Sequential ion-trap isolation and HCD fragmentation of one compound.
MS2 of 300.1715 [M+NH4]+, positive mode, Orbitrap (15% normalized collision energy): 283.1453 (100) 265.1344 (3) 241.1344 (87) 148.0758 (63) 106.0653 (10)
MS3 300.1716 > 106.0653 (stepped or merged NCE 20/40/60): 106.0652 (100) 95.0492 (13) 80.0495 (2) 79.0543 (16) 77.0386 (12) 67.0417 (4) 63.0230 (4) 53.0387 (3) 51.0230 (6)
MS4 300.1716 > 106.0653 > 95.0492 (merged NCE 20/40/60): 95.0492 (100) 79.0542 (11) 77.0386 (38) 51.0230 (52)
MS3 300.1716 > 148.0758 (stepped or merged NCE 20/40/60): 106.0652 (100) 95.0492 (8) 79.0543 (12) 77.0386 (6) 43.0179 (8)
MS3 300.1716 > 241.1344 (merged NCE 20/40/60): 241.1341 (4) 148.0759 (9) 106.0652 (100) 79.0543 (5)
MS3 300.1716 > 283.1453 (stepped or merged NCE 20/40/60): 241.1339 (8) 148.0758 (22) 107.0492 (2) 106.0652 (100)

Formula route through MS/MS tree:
C17H22N3O2+ -(C10H14N2O2)-> C7H8N+
C17H22N3O2+ -(C8H12N2O)-> C9H10NO+
C17H22N3O2+ -(C2H5NO)-> C15H17N2O+
C17H22N3O2+ -(H3N)-> C17H19N2O2+
{"formula": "C17H18N2O2", "class": "Benzene and substituted derivatives / Diphenylmethanes", "smiles": "CC(=O)Nc1ccc(Cc2ccc(NC(C)=O)cc2)cc1", "name": "4',4''-Methylenebis(acetanilide)"}
